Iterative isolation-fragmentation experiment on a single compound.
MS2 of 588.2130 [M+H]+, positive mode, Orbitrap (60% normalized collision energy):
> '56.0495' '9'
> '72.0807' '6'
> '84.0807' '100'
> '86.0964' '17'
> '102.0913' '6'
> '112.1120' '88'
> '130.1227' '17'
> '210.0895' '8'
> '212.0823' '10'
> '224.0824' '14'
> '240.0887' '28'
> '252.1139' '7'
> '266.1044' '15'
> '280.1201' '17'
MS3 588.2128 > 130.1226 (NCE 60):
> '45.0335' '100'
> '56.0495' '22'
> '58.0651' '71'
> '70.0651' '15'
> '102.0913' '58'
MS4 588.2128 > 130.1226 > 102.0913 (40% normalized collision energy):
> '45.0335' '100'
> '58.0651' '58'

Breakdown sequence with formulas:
C26H32FN7O6P+ -(C19H16FN6O5P)-> C7H16NO+ -(C2H4)-> C5H12NO+
Formula: C26H31FN7O6P
Class: Diazanaphthalenes / Benzodiazines
Smiles: CCN(CCCOc1ccc2c(Nc3cc(CC(=O)Nc4cccc(F)c4)[nH]n3)ncnc2c1)CCOP(=O)(O)O
Name: Barasertib
